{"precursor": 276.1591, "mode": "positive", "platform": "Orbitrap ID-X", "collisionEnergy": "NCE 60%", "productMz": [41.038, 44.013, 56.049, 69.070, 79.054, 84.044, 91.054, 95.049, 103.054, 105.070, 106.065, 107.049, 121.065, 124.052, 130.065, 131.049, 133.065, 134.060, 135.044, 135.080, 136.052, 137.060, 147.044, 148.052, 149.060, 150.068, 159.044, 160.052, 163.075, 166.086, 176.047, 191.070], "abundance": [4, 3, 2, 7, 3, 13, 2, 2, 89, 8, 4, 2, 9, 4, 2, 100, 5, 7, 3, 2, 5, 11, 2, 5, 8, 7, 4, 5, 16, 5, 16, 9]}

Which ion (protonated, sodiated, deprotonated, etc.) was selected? [M+H]+. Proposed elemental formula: C16H21NO3. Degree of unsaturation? 7. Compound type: Pyrrolidines / Phenylpyrrolidines. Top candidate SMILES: COc1ccc(C2CNC(=O)C2)cc1OC1CCCC1. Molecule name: Rolipram.
